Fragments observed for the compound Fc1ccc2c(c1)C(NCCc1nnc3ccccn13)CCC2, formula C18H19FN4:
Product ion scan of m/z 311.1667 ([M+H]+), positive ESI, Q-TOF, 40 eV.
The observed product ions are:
Tall (>30%): 109.045 [C7H6F+] / 134.072 [C7H8N3+] / 146.072 [C8H8N3+] / 149.077 [C10H10F+] / 163.099 [C8H11N4+]
Medium (5-30%): 94.053 / 107.061
Collision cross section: 237.7
